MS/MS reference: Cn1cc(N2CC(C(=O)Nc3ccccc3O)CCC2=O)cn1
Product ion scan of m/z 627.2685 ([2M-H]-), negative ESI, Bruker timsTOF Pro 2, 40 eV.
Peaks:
108.045:17 172.077:3 190.087:12 313.130:100
CCS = 233.1
